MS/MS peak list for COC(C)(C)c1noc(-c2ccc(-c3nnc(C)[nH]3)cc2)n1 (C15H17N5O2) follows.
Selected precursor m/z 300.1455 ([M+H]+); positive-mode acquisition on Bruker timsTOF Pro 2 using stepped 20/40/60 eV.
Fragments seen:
Ion m/z   Relative
90.034    14
117.045   14
118.052   8
130.065   5
158.071   56
186.067   79
228.088   100
300.146   15
